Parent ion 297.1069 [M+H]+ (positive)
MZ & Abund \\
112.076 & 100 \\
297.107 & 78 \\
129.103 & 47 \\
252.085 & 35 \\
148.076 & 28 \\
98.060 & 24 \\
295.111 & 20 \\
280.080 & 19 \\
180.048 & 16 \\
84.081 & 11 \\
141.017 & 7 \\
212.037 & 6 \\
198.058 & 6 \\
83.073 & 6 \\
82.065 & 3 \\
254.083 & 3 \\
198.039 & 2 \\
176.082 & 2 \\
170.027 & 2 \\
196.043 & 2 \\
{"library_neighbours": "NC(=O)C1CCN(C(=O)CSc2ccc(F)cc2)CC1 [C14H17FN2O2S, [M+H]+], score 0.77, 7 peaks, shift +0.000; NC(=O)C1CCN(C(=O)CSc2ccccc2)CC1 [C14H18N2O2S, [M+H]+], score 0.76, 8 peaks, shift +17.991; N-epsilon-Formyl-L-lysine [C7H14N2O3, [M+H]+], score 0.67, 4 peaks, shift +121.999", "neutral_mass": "296.0995", "formula": "C14H17FN2O2S", "neutral_losses": "H3N (ammonia) to 280.080; CH3NO (formamide (or NH3 + CO)) to 252.085", "diagnostic_ions": "84.081 = tetrahydropyridinium (piperidine type)", "groups": "amide; thioether; benzene ring; piperidine; aryl fluoride", "smiles": "NC(=O)C1CCN(C(=O)CSc2cccc(F)c2)CC1", "instrument": "Bruker timsTOF Pro 2", "collision_energy": "20 eV", "ccs": "164.6"}
